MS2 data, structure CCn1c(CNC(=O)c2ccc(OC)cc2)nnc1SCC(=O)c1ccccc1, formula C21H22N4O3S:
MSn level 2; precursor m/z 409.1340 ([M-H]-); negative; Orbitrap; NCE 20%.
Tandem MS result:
259.119; I=47 | 341.062; I=59 | 381.102; I=17 | 409.134; I=100
